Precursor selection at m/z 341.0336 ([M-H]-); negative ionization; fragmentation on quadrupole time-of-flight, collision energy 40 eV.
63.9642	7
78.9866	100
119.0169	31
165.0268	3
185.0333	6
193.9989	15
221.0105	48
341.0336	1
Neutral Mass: 342.0417
Candidate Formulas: C9H12ClF5N2O4 (+0.9 ppm), C8H12F5N2O5P (+1.4 ppm), C12H14ClF3N2O2S (-2.3 ppm), C13H12FN2O6P (-2.4 ppm), C11H16Cl2N2O6 (+6.8 ppm); 127 CHNOPSFCl formulas within 10 ppm
Formula: C12H14ClF3N2O2S
Fragments: 221.0105 C8H5ClF3N2-, 193.9989 C7H4ClF3N-, 185.0333 C8H4F3N2-, 165.0268 C8H3F2N2-, 119.0169 C4H7O2S-, 78.9866 CH3O2S-, 63.9642 O2S-
Smiles: CC(Nc1ncc(C(F)(F)F)cc1Cl)C1(S(C)(=O)=O)CC1
